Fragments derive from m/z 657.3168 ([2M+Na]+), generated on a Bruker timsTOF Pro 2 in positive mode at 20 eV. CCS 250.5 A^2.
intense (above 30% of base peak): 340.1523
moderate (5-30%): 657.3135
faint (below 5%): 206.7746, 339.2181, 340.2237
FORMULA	C18H23NO4
FRAGMENTS	340.1523 C18H23NNaO4+
